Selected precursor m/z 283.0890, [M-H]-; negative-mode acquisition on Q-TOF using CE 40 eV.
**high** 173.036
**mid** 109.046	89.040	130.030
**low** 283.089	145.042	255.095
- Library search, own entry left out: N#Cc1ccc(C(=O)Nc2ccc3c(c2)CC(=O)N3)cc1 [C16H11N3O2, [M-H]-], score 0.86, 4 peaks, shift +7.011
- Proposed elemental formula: C16H13FN2O2
- MS2 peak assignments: 173.036 C9H5N2O2-, 109.046 C7H6F-, 89.040 C7H5-
- Elucidated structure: Cc1ccc(C(=O)Nc2ccc3c(c2)CC(=O)N3)cc1F
- Exam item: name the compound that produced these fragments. 3-fluoro-4-methyl-N-(2-oxo-2,3-dihydro-1H-indol-5-yl)benzamide
